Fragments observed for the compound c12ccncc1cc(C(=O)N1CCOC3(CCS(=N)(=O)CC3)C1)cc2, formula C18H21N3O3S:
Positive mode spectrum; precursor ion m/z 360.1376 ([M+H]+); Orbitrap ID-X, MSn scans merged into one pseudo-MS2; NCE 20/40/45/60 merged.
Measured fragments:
s (above 30% of base peak): [128.049 [C9H6N+], 146.060, 156.044 [C10H6NO+], 360.137 [C18H22N3O3S+]]
m (5-30%): [51.023 [C4H3+], 75.023, 77.039 [C6H5+], 91.054 [C7H7+], 95.049 [C6H7O+], 101.039, 119.049, 129.045, 156.055]
w (below 5%): [105.045, 117.057, 118.065, 129.057 [C9H7N+], 199.087 [C12H11N2O+], 200.071 [C12H10NO2+], 343.111 [C18H19N2O3S+]]
